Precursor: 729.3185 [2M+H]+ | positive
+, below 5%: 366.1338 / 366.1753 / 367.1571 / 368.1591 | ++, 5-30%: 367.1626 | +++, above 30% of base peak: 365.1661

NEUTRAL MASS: 364.1569
FORMULA: C17H24N4O3S
INSTRUMENT: Bruker timsTOF Pro 2
COLLISION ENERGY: 20 eV
